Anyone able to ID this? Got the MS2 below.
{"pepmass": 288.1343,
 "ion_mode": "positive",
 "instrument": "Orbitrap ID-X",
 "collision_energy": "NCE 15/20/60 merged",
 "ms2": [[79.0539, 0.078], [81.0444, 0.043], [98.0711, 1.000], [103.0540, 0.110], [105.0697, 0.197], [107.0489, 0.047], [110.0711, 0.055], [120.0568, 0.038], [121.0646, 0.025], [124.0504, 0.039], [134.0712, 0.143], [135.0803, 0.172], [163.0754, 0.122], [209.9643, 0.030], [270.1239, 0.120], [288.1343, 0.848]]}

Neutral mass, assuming [M+H]+: 288.1343 - 1.0073 = 287.1270 Da.
Q: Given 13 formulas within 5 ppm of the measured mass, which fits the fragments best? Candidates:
C15H17N3O3 +0.1 ppm, 99%
C8H17N9OS -2.3 ppm, 91%
C10H18ClN7O +3.1 ppm, 93%
C9H18N7O2P +3.7 ppm, 93%
C12H18FN3O4 -3.9 ppm, 99%
Candidate C15H17N3O3 preferred (+0.1 ppm, RDBE 9); candidates such as C12H18FN3O4 achieve the same coverage only with more heteroatom kinds.
Top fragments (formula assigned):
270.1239 C15H16N3O2+, loss of water (H2O)
163.0754 C10H11O2+, loss of C5H7N3O
135.0803 C9H11O+, loss of C6H7N3O2
134.0712 C7H8N3+, loss of C8H10O3
110.0711 C5H8N3+, loss of C10H10O3
105.0697 C8H9+, loss of C7H9N3O3
103.0540 C8H7+, loss of C7H11N3O3
98.0711 C4H8N3+, loss of C11H10O3
79.0539 C6H7+, loss of C9H11N3O3
Candidate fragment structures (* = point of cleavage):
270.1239 *CC(Cc1cc(OC)ccc1*)C(=O)Nc1cc(C)[nH]n1
163.0754 *C1COc2ccc(OC)cc2C1
135.0803 *c1ccc2c(c1)CC(*)CO2
98.0711 *Nc1cc(C)[nH]n1
Spectrum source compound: COc1ccc2c(c1)CC(C(=O)Nc1cc(C)[nH]n1)CO2, C15H17N3O3.
